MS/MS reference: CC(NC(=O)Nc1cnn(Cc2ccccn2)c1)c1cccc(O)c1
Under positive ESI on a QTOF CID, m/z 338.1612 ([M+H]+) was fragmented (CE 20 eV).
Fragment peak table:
(121.065,179)  (201.078,187)  (218.104,1000)  (338.162,187)
CCS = 183.1
